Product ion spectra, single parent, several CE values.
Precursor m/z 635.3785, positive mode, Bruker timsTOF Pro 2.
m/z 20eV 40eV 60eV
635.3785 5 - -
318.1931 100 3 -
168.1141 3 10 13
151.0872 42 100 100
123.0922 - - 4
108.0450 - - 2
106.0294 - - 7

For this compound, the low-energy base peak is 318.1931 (C16H24N5O2+) and the high-energy base peak is 151.0872 (C8H11N2O+).
What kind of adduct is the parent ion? [2M+H]+. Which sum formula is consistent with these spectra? C16H23N5O2. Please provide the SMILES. C(=O)(c1ccc(CNc2nnc(CC3CCCC3)o2)[nH]1)N(C)C.
